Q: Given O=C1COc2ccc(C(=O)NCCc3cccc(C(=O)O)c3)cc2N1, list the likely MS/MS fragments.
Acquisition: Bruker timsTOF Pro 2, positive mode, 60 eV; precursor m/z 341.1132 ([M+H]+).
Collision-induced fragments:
<mzs>77.0392 78.0347 79.0548 91.0552 92.0497 102.0466 103.0547 105.0343 105.0702 106.0291 120.0448 131.0496 146.0239 148.0398 152.0624 165.0713 167.0861 176.0351 180.0815 208.0763</mzs>
<intensities>39 3 5 4 10 4 85 4 4 18 5 18 3 57 5 6 3 100 3 3</intensities>
CCS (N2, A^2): 177.1
